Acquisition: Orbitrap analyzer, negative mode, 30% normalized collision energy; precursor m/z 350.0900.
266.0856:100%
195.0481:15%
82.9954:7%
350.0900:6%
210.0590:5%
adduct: [M-H]-
formula: C17H21NO3S2
smiles: CC(O)(CNS(=O)(=O)c1ccc2c(c1)CCCC2)c1cccs1
